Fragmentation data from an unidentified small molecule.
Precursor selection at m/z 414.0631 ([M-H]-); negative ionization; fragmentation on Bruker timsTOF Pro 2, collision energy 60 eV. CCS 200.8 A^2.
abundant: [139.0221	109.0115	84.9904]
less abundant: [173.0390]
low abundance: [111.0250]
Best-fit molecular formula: C18H16F3NO5S. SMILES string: O=C(O)CC(NC(=O)c1cc2c(s1)CCOC2)c1ccc(OC(F)(F)F)cc1. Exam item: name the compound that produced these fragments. 3-({4H,6H,7H-thieno[3,2-c]pyran-2-yl}formamido)-3-[4-(trifluoromethoxy)phenyl]propanoic acid.
